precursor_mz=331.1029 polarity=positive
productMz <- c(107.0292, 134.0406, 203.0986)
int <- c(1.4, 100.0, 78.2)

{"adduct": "[M+H]+", "candidate_formulas": "C16H15FN4OS (+1.7 ppm), C12H23FO5S2 (-4.5 ppm), C13H19FN4OS2 (-8.5 ppm); 75 CHNOPSFCl formulas within 10 ppm", "formula": "C16H15FN4OS", "precursor_ion": "C16H16FN4OS+", "fragments": "203.0986 C12H12FN2+; 134.0406 C8H5FN+", "smiles": "N#Cc1cc(F)ccc1CN1CCCC1C(=O)Nc1nccs1", "instrument": "Bruker timsTOF Pro 2", "collision_energy": "40 eV", "ccs": "169.1"}
